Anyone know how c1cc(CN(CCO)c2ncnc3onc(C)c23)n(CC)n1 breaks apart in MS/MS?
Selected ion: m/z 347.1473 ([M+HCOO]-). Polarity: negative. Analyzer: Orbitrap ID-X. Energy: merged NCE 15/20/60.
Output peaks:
44.9978|1.00; 301.1418|0.35; 241.0963|0.14; 183.0669|0.02
